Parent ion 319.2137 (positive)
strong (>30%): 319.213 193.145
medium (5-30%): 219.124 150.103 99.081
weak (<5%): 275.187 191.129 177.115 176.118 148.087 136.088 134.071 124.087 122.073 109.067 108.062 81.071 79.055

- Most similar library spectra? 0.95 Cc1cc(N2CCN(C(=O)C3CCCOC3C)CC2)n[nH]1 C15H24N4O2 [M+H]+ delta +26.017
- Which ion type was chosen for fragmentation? [M+H]+
- What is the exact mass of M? 318.2056
- Possible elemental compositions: C10H26N10S (+0.5 ppm), C15H31N2O3P (-2.5 ppm), C17H26N4O2 (+2.7 ppm); 14 CHNOPSFCl formulas within 10 ppm
- Formula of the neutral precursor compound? C17H26N4O2
- Assign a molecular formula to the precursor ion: C17H27N4O2+
- Which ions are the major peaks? 193.145 C10H17N4+, 150.103 C8H12N3+, 99.081 C6H11O+
- What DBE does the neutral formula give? 7
- Please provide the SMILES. CC1OCCCC1C(=O)N1CCN(c2cc(C3CC3)n[nH]2)CC1
- Which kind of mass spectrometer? Bruker timsTOF Pro 2
- Which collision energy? stepped 20/40/60 eV
